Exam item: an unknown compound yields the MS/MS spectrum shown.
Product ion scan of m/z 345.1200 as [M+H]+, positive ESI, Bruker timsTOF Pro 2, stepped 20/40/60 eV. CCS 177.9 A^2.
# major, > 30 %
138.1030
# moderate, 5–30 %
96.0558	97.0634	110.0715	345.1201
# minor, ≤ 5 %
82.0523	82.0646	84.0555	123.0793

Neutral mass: 344.1119. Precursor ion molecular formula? C14H19F2N4O2S+. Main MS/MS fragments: 138.1030 C7H12N3+, 96.0558 C4H6N3+. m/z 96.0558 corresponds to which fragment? C4H6N3+. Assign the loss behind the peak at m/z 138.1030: C7H7F2NO2S. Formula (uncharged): C14H18F2N4O2S. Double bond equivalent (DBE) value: 7. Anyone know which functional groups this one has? sulfonamide; benzene ring; aryl fluoride. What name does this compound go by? 2,4-difluoro-5-methyl-N-[2-methyl-1-(5-methyl-4H-1,2,4-triazol-3-yl)propyl]benzene-1-sulfonamide. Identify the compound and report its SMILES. Cc1nnc(C(NS(=O)(=O)c2cc(C)c(F)cc2F)C(C)C)[nH]1.
